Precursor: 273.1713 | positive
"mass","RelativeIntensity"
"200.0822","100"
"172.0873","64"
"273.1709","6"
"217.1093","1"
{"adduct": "[M+H]+", "neutral_mass": "272.1637", "formula": "C15H20N4O", "name": "N-tert-butyl-2-[methyl(quinoxalin-2-yl)amino]acetamide", "smiles": "c1ccc2ncc(N(C)CC(=O)NC(C)(C)C)nc2c1", "instrument": "Bruker timsTOF Pro 2", "collision_energy": "20 eV", "ccs": "167.5"}
